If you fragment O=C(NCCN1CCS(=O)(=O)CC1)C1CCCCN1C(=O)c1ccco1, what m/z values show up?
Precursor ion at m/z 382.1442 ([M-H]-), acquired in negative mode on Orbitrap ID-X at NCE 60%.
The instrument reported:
1) 78.9853|100
2) 63.9618|51
3) 153.0659|36
4) 67.0184|19
5) 41.9982|19
